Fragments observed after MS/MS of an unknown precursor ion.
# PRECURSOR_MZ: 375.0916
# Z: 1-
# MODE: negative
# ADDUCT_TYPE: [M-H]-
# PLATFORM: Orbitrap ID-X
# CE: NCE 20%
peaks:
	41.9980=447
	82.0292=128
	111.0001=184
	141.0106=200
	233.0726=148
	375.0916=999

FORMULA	C19H18ClFN2O3
RDBE	11
GROUPS	amide, lactam, methoxy, benzene ring, aryl fluoride, aryl chloride
SMILES	COc1ccc(Cl)cc1C(=O)NCC1CC(=O)N(c2ccc(F)cc2)C1
